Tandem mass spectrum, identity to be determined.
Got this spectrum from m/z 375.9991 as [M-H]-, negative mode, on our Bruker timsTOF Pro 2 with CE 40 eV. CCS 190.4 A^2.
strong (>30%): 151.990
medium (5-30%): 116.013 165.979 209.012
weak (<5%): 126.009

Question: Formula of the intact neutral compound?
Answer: C16H12ClN3O2S2
Question: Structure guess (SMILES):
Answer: CNC(=O)c1ccc(NC(=O)c2cnc(-c3ccsc3)s2)c(Cl)c1
Question: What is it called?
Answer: N-[2-chloro-4-(methylcarbamoyl)phenyl]-2-(thiophen-3-yl)-1,3-thiazole-5-carboxamide
